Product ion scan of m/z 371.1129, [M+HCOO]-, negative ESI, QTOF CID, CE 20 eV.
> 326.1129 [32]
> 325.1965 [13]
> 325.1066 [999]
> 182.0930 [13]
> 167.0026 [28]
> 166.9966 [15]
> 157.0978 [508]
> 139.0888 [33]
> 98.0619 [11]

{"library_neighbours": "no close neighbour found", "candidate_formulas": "C14H19ClN4O3 (+0.4 ppm), C12H20F6OS (+2.4 ppm), C20H22S2 (-4.9 ppm), C13H24Cl2N2O3 (-5.2 ppm), C13H16F2N6S (+6.7 ppm); 62 CHNOPSFCl formulas within 10 ppm", "formula": "C14H19ClN4O3", "fragments": "325.1066 C14H18ClN4O3-; 157.0978 C7H13N2O2-; 139.0888 C7H11N2O-", "groups": "amide; alcohol; urea; pyridine; pyrrolidine; aryl chloride", "smiles": "CNC(=O)CC1CN(C(=O)NCc2ncccc2Cl)CC1O", "name": "rac-(3R,4S)-N-[(3-chloropyridin-2-yl)methyl]-3-hydroxy-4-[(methylcarbamoyl)methyl]pyrrolidine-1-carboxamide"}
